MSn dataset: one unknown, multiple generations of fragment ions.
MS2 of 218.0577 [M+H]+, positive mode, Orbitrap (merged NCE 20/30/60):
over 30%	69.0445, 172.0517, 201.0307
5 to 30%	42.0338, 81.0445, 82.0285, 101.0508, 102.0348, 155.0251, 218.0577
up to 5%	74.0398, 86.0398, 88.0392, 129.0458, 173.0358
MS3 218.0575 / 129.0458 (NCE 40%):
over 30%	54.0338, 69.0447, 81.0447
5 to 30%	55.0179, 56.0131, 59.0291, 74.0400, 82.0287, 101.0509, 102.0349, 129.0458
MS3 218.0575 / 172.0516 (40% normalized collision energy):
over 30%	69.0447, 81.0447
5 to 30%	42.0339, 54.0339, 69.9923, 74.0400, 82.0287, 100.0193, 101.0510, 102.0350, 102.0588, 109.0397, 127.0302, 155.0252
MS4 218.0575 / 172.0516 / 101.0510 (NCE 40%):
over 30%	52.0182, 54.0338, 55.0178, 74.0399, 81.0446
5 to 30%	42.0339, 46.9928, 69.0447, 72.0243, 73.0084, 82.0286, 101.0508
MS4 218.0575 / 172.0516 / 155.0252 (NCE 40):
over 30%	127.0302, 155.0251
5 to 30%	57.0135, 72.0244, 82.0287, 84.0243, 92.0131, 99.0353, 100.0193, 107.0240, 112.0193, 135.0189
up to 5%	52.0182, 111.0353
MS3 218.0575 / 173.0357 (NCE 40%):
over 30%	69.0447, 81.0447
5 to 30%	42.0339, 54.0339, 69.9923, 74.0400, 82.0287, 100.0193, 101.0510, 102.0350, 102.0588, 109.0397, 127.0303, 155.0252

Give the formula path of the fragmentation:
C7H9FN3O4+, minus C2H3NO3 gives C5H6FN2O+
C7H9FN3O4+, minus CH2O2 gives C6H7FN3O2+, minus C2HNO2 gives C4H6FN2+
C7H9FN3O4+, minus CH2O2 gives C6H7FN3O2+, minus H3N gives C6H4FN2O2+
C7H9FN3O4+, minus CH3NO gives C6H6FN2O3+
Q: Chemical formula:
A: C7H8FN3O4
Q: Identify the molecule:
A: (S)-(-)-5-fluorowillardiine
Q: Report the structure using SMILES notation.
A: c1(=O)[nH]c(=O)c(F)cn1CC(N)C(=O)O
